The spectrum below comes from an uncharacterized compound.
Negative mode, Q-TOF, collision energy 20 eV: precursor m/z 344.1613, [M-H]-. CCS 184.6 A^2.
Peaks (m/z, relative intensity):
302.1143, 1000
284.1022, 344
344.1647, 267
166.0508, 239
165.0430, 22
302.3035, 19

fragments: 302.1143 C15H16N3O4-, 284.1022 C15H14N3O3-, 166.0508 C8H8NO3-
neutral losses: C3H6 (propene) to 302.1143
formula: C18H23N3O4
smiles: CC(C)Oc1c(NC(=O)CCc2cnn(C)c2)cccc1C(=O)OC
